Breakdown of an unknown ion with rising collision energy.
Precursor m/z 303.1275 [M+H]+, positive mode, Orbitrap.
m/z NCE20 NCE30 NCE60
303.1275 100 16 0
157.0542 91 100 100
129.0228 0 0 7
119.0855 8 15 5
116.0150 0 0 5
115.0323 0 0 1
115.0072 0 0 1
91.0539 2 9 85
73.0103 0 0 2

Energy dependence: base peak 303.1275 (C15H19N4OS+) at low CE -> 157.0542 (C5H9N4S+) at high CE.
Q: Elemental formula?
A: C15H18N4OS
Q: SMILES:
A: CCC(C(=O)Nc1nnc2n1CCCS2)c1ccccc1
